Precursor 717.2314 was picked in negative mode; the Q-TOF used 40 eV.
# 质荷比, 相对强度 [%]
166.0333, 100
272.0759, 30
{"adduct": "[2M-H]-", "neutral_mass": "359.1191", "formula": "C19H21NO4S", "precursor_ion": "C38H41N2O8S2-", "fragments": "272.0759 C15H14NO2S-, 166.0333 C8H8NOS-", "smiles": "O=C(O)CCCOc1ccc(CNC(=O)c2cc3c(s2)CCC3)cc1"}
